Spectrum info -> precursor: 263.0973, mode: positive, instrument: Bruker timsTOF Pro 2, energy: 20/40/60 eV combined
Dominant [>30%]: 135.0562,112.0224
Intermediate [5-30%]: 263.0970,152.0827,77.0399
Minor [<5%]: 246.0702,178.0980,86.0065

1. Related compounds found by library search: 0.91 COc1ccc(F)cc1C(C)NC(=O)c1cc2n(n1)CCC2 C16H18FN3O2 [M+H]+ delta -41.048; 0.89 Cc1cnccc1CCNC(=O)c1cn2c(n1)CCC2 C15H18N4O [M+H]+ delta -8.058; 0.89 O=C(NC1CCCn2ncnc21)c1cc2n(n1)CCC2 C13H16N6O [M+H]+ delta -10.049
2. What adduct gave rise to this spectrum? [M+H]+
3. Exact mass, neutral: 262.0888
4. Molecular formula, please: C12H14N4OS
5. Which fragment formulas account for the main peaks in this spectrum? 152.0827 C7H10N3O+; 135.0562 C7H7N2O+; 112.0224 C5H6NS+
6. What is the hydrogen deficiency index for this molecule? 8
7. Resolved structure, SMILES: CC(NC(=O)c1cc(C2CC2)[nH]n1)c1nccs1
8. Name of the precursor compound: 5-cyclopropyl-N-[(1S)-1-(1,3-thiazol-2-yl)ethyl]-1H-pyrazole-3-carboxamide
